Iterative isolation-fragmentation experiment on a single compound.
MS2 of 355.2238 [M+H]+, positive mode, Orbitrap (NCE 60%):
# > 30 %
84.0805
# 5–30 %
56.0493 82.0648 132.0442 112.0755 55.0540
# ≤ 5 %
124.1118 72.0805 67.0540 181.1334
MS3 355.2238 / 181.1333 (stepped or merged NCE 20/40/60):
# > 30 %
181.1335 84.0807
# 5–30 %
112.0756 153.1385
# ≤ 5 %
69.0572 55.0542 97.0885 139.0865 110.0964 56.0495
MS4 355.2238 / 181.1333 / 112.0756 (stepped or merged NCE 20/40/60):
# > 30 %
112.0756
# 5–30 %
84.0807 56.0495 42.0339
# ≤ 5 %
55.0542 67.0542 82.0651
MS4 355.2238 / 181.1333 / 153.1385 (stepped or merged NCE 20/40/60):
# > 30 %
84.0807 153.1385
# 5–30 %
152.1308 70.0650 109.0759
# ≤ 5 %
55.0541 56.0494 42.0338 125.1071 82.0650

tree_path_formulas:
C19H27N6O+, minus C9H10N4 gives C10H17N2O+, minus C4H7N gives C6H10NO+
C19H27N6O+, minus C9H10N4 gives C10H17N2O+, minus CO gives C9H17N2+
{"formula": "C19H26N6O", "smiles": "O=C(Nc1cccc(Cn2cncn2)c1)N1CCCC(N2CCCC2)C1"}
